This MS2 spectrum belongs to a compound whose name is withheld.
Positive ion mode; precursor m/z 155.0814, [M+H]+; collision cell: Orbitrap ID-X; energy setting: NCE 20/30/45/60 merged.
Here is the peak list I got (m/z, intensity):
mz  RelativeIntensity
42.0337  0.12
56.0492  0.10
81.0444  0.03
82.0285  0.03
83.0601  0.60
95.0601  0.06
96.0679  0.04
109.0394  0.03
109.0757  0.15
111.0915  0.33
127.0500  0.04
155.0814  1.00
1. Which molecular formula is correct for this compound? C7H10N2O2
2. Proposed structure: CCc1nn(C)cc1C(=O)O
